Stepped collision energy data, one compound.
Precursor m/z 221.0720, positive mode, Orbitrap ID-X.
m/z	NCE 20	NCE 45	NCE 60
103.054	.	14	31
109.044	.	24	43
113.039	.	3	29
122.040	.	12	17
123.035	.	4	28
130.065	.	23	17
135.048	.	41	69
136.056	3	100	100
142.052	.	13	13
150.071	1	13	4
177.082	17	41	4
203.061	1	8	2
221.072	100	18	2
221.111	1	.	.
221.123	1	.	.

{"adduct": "[M+H]+", "fragments": "177.082 C10H10FN2+, 142.052 C9H6N2+, 109.044 C7H6F+", "formula": "C11H9FN2O2", "name": "1-(2-fluorophenyl)-5-methyl-1H-pyrazole-4-carboxylic acid", "smiles": "c1cccc(F)c1-n1ncc(C(=O)O)c1C"}
